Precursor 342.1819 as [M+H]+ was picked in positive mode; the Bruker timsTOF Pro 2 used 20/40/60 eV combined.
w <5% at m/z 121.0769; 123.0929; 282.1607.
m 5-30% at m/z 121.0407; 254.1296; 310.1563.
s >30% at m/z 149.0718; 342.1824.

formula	C19H23N3O3
smiles	COC(=O)C(C)Cc1ccc(NC(=O)c2cnn3c2CCCC3)cc1
